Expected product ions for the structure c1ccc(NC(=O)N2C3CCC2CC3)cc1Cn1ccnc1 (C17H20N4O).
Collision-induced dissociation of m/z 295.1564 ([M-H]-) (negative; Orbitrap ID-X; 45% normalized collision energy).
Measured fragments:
**MAJOR (above 30% of base peak)** 198.0674 [C11H8N3O-]
**MODERATE (5-30%)** 295.1575 [C17H19N4O-]; 118.0297 [C7H4NO-]; 92.0502 [C6H6N-]; 67.0297 [C3H3N2-]; 41.9981 [CNO-]
**MINOR (below 5%)** 197.0596 [C11H7N3O-]; 172.0878 [C10H10N3-]; 155.0615 [C10H7N2-]
